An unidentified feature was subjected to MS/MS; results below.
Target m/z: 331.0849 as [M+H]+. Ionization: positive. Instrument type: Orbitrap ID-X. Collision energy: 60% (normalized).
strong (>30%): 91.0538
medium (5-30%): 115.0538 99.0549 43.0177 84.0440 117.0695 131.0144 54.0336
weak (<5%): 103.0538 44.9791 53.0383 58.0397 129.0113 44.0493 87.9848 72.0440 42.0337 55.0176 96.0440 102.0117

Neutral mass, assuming [M+H]+: 331.0849 - 1.0073 = 330.0776 Da.
40 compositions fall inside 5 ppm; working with C15H14N4O3S (-3.1 ppm; RDBE 11).
Working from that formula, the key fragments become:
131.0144 C3H5N3OS+, loss of C12H10NO2
99.0549 C4H7N2O+, loss of C11H8N2O2S
91.0538 C7H7+, loss of C8H8N4O3S; benzyl/tropylium
84.0440 C4H6NO+, loss of C11H9N3O2S
43.0177 C2H3O+, loss of C13H12N4O2S
Pretty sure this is Cc1cc(NC(=O)CSc2nnc(Cc3ccccc3)o2)no1 - formula checks out as C15H14N4O3S.
